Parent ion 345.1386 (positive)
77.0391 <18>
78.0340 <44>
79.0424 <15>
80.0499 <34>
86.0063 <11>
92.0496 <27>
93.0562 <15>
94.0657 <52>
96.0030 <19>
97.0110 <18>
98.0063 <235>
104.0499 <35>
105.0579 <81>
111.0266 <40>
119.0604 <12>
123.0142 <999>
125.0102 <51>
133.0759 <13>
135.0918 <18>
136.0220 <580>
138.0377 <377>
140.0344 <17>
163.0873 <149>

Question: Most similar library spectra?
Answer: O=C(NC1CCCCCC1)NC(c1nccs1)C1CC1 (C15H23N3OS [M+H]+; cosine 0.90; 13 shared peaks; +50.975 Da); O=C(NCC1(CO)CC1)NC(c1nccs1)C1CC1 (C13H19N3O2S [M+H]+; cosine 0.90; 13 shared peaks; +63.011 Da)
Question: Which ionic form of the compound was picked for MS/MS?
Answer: [M+H]+
Question: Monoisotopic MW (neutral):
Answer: 344.1307
Question: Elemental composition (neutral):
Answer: C17H20N4O2S
Question: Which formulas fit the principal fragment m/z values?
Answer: 163.0873 C9H11N2O+; 138.0377 C7H8NS+; 136.0220 C7H6NS+; 123.0142 C6H5NS+; 98.0063 C4H4NS+
Question: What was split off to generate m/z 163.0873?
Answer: C8H10N2OS
Question: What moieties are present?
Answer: amide; pyridine; morpholine; thiazole
Question: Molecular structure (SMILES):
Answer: O=C(NC(c1nccs1)C1CC1)c1cc(N2CCOCC2)ccn1
Question: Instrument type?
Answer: Bruker timsTOF Pro 2
Question: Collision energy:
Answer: 60 eV
Question: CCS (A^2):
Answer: 184.7
